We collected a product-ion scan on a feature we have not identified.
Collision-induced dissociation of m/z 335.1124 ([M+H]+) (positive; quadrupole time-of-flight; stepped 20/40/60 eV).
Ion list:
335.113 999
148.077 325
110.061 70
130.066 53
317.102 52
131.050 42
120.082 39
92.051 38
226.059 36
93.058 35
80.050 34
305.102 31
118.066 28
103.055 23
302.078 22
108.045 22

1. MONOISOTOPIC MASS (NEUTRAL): 334.1041
2. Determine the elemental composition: C16H13F3N4O
3. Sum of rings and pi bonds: 11
4. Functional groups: aniline nitrogen; nitrile; pyridine; trifluoromethyl
5. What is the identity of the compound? 2-{[(2R,3S)-2-(pyridin-3-yl)oxolan-3-yl]amino}-6-(trifluoromethyl)pyridine-3-carbonitrile
6. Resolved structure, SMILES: N#Cc1ccc(C(F)(F)F)nc1NC1CCOC1c1cccnc1
